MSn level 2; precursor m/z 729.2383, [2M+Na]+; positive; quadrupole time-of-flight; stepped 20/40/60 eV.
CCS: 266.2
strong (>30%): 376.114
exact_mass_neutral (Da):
353.1239
Proposed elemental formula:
C18H18F3NO3
